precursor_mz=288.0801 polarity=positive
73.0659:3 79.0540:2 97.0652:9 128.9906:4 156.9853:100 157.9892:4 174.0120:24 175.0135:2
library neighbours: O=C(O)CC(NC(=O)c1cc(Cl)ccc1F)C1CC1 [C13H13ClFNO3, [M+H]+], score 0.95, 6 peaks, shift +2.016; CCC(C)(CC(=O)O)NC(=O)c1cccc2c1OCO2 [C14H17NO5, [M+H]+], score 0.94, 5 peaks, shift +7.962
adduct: [M+H]+
candidate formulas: C13H15ClFNO3 (+1.3 ppm), C12H15FNO4P (+1.9 ppm), C9H8F3N7O (-4.9 ppm); 40 CHNOPSFCl formulas within 10 ppm
formula: C13H15ClFNO3
fragments: 174.0120 C7H6ClFNO+, 156.9853 C7H3ClFO+, 128.9906 C6H3ClF+, 97.0652 C6H9O+
name: 3-[(4-chloro-2-fluorophenyl)formamido]-3-methylpentanoic acid
smiles: CC(CC)(CC(=O)O)NC(=O)c1ccc(Cl)cc1F
instrument: Bruker timsTOF Pro 2
collision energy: 40 eV
ccs: 160.0
